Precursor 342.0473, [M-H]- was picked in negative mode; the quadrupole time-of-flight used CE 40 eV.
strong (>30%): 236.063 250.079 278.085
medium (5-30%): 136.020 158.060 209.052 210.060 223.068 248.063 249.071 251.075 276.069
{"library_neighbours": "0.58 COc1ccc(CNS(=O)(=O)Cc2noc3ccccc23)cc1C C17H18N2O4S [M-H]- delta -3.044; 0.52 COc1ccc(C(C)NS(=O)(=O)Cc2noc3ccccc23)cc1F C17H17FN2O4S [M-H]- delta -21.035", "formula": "C15H10FN5O2S", "smiles": "N#Cc1c(F)cccc1S(=O)(=O)Nc1cccc(-c2nnc[nH]2)c1"}
